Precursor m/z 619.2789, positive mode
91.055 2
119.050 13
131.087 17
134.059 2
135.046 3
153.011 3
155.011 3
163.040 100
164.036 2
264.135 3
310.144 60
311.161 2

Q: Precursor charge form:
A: [2M+H]+
Q: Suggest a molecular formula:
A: C19H19NO3
Q: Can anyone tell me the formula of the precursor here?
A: C38H39N2O6+
Q: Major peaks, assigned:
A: 163.040 C9H7O3+, 131.087 C10H11+, 119.050 C8H7O+
Q: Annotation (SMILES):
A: CC1Cc2ccccc2CN1C(=O)c1cccc(CC(=O)O)c1
Q: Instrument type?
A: Bruker timsTOF Pro 2
Q: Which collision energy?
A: 60 eV
Q: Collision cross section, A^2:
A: 239.0
